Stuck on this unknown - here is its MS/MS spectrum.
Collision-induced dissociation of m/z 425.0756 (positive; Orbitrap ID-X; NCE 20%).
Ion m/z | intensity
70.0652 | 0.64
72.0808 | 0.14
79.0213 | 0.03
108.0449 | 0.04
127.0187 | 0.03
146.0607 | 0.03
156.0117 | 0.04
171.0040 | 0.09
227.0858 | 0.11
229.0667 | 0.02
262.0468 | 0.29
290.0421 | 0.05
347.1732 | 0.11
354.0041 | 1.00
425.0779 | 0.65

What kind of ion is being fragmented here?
[M+H]+
Proposed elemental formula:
C19H21ClN2O3S2
Structure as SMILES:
CC(Sc1ccc(Cl)cc1)C(=O)Nc1ccc(S(=O)(=O)N2CCCC2)cc1
Q: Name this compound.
2-[(4-chlorophenyl)sulfanyl]-N-[4-(1-pyrrolidinylsulfonyl)phenyl]propanamide
